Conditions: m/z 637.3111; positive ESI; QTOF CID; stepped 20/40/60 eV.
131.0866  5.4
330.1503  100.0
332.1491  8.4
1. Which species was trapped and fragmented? [2M+Na]+
2. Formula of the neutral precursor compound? C17H25NO2S
3. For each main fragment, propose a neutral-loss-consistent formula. 330.1503 C17H25NNaO2S+, 131.0866 C10H11+
4. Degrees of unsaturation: 6
5. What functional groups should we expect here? sulfonamide, benzene ring
6. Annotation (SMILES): O=S(=O)(CC1CCCCC1)NC(c1ccccc1)C1CC1
